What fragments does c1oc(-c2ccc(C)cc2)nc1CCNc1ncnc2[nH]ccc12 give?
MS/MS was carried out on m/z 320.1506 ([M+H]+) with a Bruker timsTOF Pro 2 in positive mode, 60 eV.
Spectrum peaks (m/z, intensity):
<pre>
m/z=69.0336, I=9
m/z=91.0544, I=48
m/z=93.0451, I=5
m/z=105.0698, I=4
m/z=115.0545, I=5
m/z=116.0494, I=5
m/z=116.0621, I=6
m/z=118.0402, I=82
m/z=118.0654, I=100
m/z=119.0479, I=26
m/z=129.0704, I=4
m/z=131.0857, I=5
m/z=135.0669, I=15
m/z=143.0733, I=5
m/z=147.0667, I=25
m/z=157.0881, I=2
m/z=158.0964, I=7
m/z=159.0667, I=5
m/z=186.0916, I=2
</pre>
